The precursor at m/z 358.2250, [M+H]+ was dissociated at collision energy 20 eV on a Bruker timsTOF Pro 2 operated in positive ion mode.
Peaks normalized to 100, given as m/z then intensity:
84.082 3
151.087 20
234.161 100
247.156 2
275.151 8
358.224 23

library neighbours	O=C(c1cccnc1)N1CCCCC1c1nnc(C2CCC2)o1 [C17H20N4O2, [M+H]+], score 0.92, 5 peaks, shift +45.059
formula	C19H27N5O2
fragments	234.161 C13H20N3O+; 151.087 C8H11N2O+
diagnostic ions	84.082 = tetrahydropyridinium (piperidine type)
smiles	CC(C)(C)c1cc(C(=O)N2CCCCC2c2nnc(C3CCC3)o2)[nH]n1
